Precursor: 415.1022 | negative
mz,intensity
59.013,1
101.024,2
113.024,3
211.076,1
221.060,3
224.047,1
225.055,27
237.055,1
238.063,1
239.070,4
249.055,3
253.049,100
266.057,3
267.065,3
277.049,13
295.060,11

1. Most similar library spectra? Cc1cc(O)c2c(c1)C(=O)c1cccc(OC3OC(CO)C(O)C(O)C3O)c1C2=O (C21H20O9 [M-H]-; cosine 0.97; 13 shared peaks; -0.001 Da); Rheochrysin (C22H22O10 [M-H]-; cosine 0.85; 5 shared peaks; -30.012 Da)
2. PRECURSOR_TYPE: [M-H]-
3. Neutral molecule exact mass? 416.1107
4. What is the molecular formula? C21H20O9
5. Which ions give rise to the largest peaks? 277.049 C17H9O4-; 253.049 C15H9O4-; 225.055 C14H9O3-
6. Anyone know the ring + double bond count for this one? 12
7. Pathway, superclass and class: Polyketides; Polycyclic aromatic polyketides
8. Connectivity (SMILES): c1(OC2OC(CO)C(O)C(O)C2O)cc(C)cc2c1C(=O)c1c(O)cccc1C2=O
9. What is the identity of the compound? Chrysophanein
10. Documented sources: Picramnia latifolia
11. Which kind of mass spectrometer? Orbitrap ID-X
12. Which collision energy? NCE 15/20/60 merged
